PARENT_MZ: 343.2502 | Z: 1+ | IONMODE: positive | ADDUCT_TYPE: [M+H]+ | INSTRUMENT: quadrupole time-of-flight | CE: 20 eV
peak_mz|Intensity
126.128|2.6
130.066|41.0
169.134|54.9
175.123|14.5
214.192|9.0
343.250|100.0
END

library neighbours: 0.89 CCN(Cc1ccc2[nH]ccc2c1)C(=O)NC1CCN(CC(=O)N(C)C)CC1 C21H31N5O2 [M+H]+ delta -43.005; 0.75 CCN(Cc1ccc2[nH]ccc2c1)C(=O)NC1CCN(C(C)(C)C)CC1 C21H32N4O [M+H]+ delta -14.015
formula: C20H30N4O
groups: tertiary amine, urea, benzene ring, indole, piperidine
smiles: CCCN1CCC(NC(=O)N(CC)Cc2ccc3[nH]ccc3c2)CC1
